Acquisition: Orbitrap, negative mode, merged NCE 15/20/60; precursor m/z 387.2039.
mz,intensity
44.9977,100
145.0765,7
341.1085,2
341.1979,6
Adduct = [M+HCOO]-
Fragments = 341.1979 C19H25N4O2-; 145.0765 C9H9N2-
Neutral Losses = CH2O2 (formic acid from the adduct) to 341.1979
Formula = C19H26N4O2
Groups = amide, benzene ring, piperidine, imidazole
Smiles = CCc1nc2ccccc2n1C1CCN(C(=O)C(C)NC(C)=O)CC1
